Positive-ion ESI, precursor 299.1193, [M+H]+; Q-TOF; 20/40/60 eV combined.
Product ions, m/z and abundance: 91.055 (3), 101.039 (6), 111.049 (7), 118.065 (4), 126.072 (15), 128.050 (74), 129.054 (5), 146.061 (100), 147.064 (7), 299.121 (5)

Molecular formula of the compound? C17H15FN2O2. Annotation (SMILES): CN(C(=O)C1CC(=O)Nc2ccccc21)c1ccccc1F.
